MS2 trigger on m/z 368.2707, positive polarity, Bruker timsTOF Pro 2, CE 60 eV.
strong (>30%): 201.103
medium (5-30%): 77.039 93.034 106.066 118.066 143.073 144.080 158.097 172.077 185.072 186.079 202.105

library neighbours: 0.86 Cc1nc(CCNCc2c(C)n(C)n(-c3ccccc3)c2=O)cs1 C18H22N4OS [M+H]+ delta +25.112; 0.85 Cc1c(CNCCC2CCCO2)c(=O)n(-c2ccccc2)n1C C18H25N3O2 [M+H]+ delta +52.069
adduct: [M+H]+
formula: C23H33N3O
fragments: 201.103 C12H13N2O+, 186.079 C11H10N2O+, 185.072 C11H9N2O+, 172.077 C11H10NO+, 77.039 C6H5+
groups: secondary amine; benzene ring; pyrazole
smiles: C1CC2(CCCCC2)CCC1NCc1c(C)n(C)n(-c2ccccc2)c1=O
